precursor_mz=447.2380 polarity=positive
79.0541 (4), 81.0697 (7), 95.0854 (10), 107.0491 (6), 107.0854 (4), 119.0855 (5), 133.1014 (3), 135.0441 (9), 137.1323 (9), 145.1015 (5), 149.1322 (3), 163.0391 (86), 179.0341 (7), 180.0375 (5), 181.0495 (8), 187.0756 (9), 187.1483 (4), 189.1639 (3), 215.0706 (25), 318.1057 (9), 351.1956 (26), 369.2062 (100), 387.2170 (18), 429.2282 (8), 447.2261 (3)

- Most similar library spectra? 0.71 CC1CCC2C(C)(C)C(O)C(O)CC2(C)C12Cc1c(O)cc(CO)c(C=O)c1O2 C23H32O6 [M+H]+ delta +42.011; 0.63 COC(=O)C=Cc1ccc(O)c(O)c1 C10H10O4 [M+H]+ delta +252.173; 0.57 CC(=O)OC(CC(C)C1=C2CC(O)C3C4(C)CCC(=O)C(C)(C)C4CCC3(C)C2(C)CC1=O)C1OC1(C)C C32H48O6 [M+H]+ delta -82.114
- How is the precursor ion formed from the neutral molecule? [M+H]+
- So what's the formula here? C25H34O7
- SMILES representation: CC(=O)OC1C(O)CC2(C)C(CCC(C)C23Cc2c(O)cc(CO)c(C=O)c2O3)C1(C)C
- Commonly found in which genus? Stachybotrys
- Instrument: Orbitrap ID-X, MSn scans merged into one pseudo-MS2
- Collision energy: NCE 15/20/40/60 merged
